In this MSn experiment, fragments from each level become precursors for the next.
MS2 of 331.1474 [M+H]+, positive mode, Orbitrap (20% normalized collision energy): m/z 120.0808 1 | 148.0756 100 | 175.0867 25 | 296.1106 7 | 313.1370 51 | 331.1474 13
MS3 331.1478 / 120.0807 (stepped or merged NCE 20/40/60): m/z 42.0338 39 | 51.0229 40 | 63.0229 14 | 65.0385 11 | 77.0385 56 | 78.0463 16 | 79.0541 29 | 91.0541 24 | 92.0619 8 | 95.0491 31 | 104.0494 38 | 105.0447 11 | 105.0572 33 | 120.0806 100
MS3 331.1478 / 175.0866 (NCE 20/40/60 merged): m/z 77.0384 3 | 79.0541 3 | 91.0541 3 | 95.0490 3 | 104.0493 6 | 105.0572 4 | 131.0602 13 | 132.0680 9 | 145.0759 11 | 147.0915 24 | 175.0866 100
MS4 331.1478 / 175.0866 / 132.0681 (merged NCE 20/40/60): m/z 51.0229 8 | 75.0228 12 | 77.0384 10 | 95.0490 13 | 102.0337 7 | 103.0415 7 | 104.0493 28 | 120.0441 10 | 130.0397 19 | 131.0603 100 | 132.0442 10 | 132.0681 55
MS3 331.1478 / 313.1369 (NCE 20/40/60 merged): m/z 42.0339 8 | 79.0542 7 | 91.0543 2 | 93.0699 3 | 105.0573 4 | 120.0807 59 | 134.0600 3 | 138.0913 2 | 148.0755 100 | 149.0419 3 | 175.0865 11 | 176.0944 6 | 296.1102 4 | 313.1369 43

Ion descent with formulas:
C18H23N2O2S+, minus C10H13NO2S gives C8H10N+
C18H23N2O2S+, minus C8H12OS gives C10H11N2O+, minus C2H3O gives C8H8N2+
C18H23N2O2S+, minus H2O gives C18H21N2OS+
Elemental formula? C18H22N2O2S
Identify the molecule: 3-(dimethylamino)-N-[(4-hydroxy-4,5,6,7-tetrahydro-1-benzothiophen-4-yl)methyl]benzamide
Annotation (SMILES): CN(C)c1cccc(C(=O)NCC2(O)CCCc3sccc32)c1
